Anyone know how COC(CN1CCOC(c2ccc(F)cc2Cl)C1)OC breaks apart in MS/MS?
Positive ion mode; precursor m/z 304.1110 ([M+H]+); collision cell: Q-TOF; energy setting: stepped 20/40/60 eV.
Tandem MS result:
BEGIN PEAKS
Peak: 86.0611, Intensity: 3 [C4H8NO+]
Peak: 101.0392, Intensity: 3
Peak: 109.0457, Intensity: 3 [C7H6F+]
Peak: 120.0375, Intensity: 2 [C8H5F+]
Peak: 121.0454, Intensity: 3 [C8H6F+]
Peak: 123.0617, Intensity: 3 [C8H8F+]
Peak: 134.0531, Intensity: 2 [C9H7F+]
Peak: 143.0067, Intensity: 9 [C7H5ClF+]
Peak: 148.0586, Intensity: 5
Peak: 152.0642, Intensity: 4
Peak: 155.0068, Intensity: 4 [C8H5ClF+]
Peak: 157.0224, Intensity: 8 [C8H7ClF+]
Peak: 162.0723, Intensity: 3 [C10H9FN+]
Peak: 187.0329, Intensity: 26 [C9H9ClFO+]
Peak: 198.0487, Intensity: 6 [C10H10ClFN+]
Peak: 240.0595, Intensity: 30 [C12H12ClFNO+]
Peak: 272.0853, Intensity: 100 [C13H16ClFNO2+]
END PEAKS
Collision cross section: 165.2
